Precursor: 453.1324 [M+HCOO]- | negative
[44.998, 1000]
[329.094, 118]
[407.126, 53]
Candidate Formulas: C21H25ClO6 (+0.6 ppm), C15H18ClFN10O (+1.1 ppm), C20H22F6S (-1.1 ppm); 94 CHNOPSFCl formulas within 5 ppm
Formula: C21H25ClO6
Precursor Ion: C22H26ClO8-
Fragments: 407.126 C21H24ClO6-; 329.094 C19H18ClO3-
Class: Carbohydrates and carbohydrate conjugates
Groups: alcohol, benzene ring, aryl chloride
Smiles: CCOc1ccc(Cc2cc(C3OC(CO)C(O)C(O)C3O)ccc2Cl)cc1
Name: Dapagliflozin
Instrument: Orbitrap ID-X
Collision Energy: NCE 20
